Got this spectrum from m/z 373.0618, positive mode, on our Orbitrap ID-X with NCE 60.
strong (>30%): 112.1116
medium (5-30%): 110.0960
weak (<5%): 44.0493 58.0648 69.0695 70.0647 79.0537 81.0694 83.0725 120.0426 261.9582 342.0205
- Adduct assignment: [M+H]+
- Chemical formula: C12H17IN6
- Identify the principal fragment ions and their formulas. 261.9582 C5H5IN5+; 112.1116 C7H14N+; 110.0960 C7H12N+; 70.0647 C4H8N+; 69.0695 C5H9+; 58.0648 C3H8N+; 44.0493 C2H6N+
- Which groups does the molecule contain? tertiary amine; piperidine; pyrazole; pyrimidine
- Proposed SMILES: CN1CCC(Cn2nc(I)c3c(N)ncnc32)CC1
